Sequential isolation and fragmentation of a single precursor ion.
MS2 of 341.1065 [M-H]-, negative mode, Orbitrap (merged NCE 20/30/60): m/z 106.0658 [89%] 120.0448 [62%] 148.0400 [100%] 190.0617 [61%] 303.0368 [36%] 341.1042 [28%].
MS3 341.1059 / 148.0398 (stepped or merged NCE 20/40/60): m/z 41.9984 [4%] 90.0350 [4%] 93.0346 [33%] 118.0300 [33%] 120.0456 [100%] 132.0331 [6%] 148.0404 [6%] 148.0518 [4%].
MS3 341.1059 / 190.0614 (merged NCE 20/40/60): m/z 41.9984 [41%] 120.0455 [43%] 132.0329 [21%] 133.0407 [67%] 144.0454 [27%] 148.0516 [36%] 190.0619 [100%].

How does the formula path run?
C19H18ClN2O2-, minus C11H12ClN gives C8H6NO2-
Formula: C19H19ClN2O2
Smiles: Cc1ccc(N2C(=O)CC(NCCc3ccc(Cl)cc3)C2=O)cc1
